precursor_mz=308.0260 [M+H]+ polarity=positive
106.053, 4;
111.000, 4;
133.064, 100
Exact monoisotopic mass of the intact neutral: 307.0182
What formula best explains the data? C13H10ClN3O2S
Assigned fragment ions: 111.000 C6H4Cl+
Going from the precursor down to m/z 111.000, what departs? C7H7N3O2S
Which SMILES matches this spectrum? O=S(=O)(Nc1nc2ccccc2[nH]1)c1cccc(Cl)c1
MS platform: Bruker timsTOF Pro 2
Collision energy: 40 eV
CCS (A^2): 162.9
